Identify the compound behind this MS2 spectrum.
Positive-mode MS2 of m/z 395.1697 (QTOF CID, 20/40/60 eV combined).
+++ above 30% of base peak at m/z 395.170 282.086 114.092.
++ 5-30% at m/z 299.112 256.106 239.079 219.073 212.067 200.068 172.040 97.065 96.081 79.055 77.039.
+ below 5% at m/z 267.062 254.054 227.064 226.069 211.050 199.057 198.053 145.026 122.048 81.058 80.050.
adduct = [M+H]+
neutral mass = 394.1617
precursor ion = C19H22F3N4O2+
fragments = 282.086 C13H11F3N3O+; 114.092 C6H12NO+; 96.081 C6H10N+
formula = C19H21F3N4O2
rdbe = 10
groups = urea; benzene ring; pyrazole; trifluoromethyl
smiles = CCc1c(NC(=O)NCC23CC(CO2)C3)cnn1-c1cccc(C(F)(F)F)c1
